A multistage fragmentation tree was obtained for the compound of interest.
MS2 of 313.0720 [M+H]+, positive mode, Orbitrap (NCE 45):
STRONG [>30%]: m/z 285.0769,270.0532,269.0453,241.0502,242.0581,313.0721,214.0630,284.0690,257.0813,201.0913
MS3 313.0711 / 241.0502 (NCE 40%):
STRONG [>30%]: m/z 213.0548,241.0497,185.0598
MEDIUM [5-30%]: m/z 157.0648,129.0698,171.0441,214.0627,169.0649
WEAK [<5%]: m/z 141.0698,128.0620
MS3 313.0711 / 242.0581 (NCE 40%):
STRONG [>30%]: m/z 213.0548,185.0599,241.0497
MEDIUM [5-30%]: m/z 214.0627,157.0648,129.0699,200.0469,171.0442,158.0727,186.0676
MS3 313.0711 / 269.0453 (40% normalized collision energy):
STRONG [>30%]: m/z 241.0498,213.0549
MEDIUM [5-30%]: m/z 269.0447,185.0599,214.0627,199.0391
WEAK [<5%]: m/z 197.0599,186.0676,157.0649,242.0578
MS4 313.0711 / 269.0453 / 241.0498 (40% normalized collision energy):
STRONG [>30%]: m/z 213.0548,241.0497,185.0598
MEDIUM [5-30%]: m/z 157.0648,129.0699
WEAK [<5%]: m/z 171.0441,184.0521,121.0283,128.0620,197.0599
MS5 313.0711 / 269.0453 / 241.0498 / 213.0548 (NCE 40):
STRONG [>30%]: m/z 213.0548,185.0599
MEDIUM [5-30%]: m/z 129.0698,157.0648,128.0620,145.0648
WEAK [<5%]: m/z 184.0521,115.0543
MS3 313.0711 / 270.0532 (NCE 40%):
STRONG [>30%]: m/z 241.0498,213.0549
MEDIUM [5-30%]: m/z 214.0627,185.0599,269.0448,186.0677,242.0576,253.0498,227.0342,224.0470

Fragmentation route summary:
C17H13O6+, minus C3H4O2 gives C14H9O4+
C17H13O6+, minus C3H3O2 gives C14H10O4+
C17H13O6+, minus C2H4O gives C15H9O5+, minus CO gives C14H9O4+, minus CO gives C13H9O3+
C17H13O6+, minus C2H3O gives C15H10O5+
FORMULA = C17H12O6
SMILES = COc1cc2c(c3oc(=O)c4c(c13)CCC4=O)C1C=COC1O2
NAME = AFLATOXIN B1
REPORTED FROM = Homo sapiens
